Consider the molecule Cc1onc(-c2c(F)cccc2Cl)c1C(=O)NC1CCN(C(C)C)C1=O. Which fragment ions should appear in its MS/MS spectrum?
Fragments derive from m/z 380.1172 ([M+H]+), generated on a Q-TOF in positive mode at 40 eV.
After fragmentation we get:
pic 195.9966 / 100 C9H4ClFNO+; pic 168.0020 / 10 C8H4ClFN+; pic 84.0449 / 7 C4H6NO+; pic 126.0923 / 4 C7H12NO+
pic 195.0128 / 3 C9H5ClFN2+
Collision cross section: 183.2
